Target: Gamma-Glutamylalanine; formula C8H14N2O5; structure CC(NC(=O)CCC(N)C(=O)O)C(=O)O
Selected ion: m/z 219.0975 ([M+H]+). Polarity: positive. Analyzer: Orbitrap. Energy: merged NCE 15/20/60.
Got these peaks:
Strong, 30-100%:
44.0495 [C2H6N+],84.0443 [C4H6NO+],90.0550 [C3H8NO2+],130.0500 [C5H8NO3+],156.0657 [C7H10NO3+]
Medium, 5-30%:
56.0494 [C3H6N+],82.0649 [C5H8N+],202.0714 [C8H12NO5+],219.0981 [C8H15N2O5+]
Weak, 0-5%:
41.0385 [C3H5+],70.0286 [C3H4NO+],110.0600 [C6H8NO+]
